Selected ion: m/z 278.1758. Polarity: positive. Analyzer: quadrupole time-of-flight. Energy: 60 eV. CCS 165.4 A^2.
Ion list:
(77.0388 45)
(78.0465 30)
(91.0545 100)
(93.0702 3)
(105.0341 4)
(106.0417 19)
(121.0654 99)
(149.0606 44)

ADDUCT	[M+H]+
CANDIDATE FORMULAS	C16H23NO3 (+2.6 ppm), C14H25F2NS (+3.4 ppm), C9H20FN7O2 (+8.2 ppm); 9 CHNOPSFCl formulas within 10 ppm
FORMULA	C16H23NO3
DIAGNOSTIC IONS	105.0341 = benzoyl, 77.0388 = phenyl
SMILES	COc1ccc(C(=O)N2CCC(CO)CC2C)c(C)c1
